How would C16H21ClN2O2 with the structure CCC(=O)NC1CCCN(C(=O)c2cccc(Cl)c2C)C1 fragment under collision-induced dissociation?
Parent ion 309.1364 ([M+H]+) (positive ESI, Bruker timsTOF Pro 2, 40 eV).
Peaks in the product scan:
above 30% of base peak	125.0156 [C7H6Cl+]; 153.0106 [C8H6ClO+]
5-30%	84.0810 [C5H10N+]
below 5%	89.0387 [C7H5+]; 236.0839 [C13H15ClNO+]
Collision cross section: 169.7
